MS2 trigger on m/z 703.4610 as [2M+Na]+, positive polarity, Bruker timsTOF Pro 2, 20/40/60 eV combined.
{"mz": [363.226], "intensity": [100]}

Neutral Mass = 340.2362
Formula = C18H32N2O4
Fragments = 363.226 C18H32N2NaO4+
